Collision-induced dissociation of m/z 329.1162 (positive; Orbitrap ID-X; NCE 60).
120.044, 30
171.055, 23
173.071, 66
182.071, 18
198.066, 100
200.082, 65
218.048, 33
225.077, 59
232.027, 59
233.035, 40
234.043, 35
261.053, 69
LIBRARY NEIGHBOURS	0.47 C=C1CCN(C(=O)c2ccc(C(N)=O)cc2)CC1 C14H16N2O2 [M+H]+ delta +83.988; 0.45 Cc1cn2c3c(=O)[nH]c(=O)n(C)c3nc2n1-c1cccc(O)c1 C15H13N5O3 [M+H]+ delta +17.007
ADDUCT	[M+H]+
CANDIDATE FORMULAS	C17H17ClN4O (-0.5 ppm), C17H25ClS2 (+0.9 ppm), C11H18F2N2O7 (+2.2 ppm), C15H21FN2OS2 (+3.0 ppm), C15H21O6P (+4.1 ppm); 33 CHNOPSFCl formulas within 5 ppm
FORMULA	C17H17ClN4O
SMILES	CN1C(=O)c2ccccc2N(C2CCCC2)c2nc(Cl)ncc21
